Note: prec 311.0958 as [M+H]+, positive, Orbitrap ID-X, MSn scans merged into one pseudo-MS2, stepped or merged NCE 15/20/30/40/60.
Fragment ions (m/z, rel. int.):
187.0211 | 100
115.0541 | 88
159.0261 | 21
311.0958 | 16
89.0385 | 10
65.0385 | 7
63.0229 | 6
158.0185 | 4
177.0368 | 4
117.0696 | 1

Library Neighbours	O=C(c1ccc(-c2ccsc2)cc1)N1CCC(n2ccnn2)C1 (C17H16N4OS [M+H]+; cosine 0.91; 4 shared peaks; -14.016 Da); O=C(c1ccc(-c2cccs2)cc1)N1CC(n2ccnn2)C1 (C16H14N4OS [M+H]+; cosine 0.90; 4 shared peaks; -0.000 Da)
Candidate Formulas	C16H14N4OS (-1.0 ppm), C13H12F2N4O3 (+2.5 ppm), C11H17F2N2O4P (-2.8 ppm), C12H17ClF2N2O3 (-3.4 ppm), C11H18O10 (-4.8 ppm); 29 CHNOPSFCl formulas within 5 ppm
Formula	C16H14N4OS
Precursor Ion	C16H15N4OS+
Smiles	O=C(c1ccc(-c2ccsc2)cc1)N1CC(n2nccn2)C1
